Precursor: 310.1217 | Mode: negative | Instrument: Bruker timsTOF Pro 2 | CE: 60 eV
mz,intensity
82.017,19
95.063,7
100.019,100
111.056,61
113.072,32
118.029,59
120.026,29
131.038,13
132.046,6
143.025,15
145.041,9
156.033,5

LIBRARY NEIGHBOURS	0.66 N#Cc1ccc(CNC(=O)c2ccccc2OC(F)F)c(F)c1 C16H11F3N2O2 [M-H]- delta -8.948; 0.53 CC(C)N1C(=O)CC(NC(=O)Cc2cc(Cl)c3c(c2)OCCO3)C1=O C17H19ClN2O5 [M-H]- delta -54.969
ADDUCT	[M+HCOO]-
NEUTRAL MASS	265.1227
CANDIDATE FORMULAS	C14H20NO2P (+1.3 ppm), C13H16FN3O2 (+3.2 ppm), C16H15N3O (+7.5 ppm); 12 CHNOPSFCl formulas within 10 ppm
FORMULA	C13H16FN3O2
GROUPS	alcohol, nitrile, urea, benzene ring, aryl fluoride
NAME	1-[(5-cyano-2-fluorophenyl)methyl]-3-(1-hydroxybutan-2-yl)urea
SMILES	CCC(CO)NC(=O)NCc1cc(C#N)ccc1F
